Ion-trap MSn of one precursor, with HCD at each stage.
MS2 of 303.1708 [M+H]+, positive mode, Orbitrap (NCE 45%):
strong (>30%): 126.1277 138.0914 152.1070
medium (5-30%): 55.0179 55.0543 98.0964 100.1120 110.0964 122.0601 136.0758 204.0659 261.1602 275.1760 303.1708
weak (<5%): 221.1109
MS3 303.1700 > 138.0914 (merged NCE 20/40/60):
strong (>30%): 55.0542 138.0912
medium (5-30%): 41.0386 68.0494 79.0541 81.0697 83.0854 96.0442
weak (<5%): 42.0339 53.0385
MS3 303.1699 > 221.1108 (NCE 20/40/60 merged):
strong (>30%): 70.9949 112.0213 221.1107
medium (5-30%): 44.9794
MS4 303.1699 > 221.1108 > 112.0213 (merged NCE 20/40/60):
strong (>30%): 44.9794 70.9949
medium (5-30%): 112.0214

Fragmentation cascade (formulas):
C17H23N2O3+ -(C9H11NO2)-> C8H12NO+
1. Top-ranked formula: C17H22N2O3
2. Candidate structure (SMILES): C1C(=O)N(c2ccc(OC)cc2)C(=O)C1N1CCC(C)CC1
